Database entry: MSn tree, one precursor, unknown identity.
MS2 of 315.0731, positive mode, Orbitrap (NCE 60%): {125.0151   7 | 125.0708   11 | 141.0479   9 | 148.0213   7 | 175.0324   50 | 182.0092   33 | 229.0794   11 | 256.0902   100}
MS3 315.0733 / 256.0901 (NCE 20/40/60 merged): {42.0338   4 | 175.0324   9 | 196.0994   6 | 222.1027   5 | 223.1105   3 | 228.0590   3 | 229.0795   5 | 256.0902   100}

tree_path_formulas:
C15H15N4S2+, minus CHNS gives C14H14N3S+
{"adduct": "[M+H]+", "formula": "C15H14N4S2", "smiles": "Cc1cc(C)nc(Sc2ncnc3sc4c(c23)CCC4)n1"}
